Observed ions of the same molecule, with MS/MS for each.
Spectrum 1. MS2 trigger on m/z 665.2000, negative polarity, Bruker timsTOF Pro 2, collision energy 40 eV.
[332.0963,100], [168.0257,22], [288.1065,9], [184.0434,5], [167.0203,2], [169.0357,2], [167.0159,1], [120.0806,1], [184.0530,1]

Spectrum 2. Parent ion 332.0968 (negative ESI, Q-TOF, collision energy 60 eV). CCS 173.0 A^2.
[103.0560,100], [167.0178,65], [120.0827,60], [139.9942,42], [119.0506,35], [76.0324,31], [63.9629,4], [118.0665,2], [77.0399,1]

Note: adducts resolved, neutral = 333.1036 from 665.2000 as [2M-H]-, 333.1041 from 332.0968 as [M-H]-.
{"formula": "C17H19NO4S", "fragments": "from the [M-H]- precursor, 167.0178 C8H7O2S-; 139.9942 C6H4O2S-; 120.0827 C8H10N-; 119.0506 C8H7O-; 103.0560 C8H7-", "smiles": "S(=O)(=O)(c1ccc(CCC(=O)O)cc1)N(C)c1cccc(C)c1"}
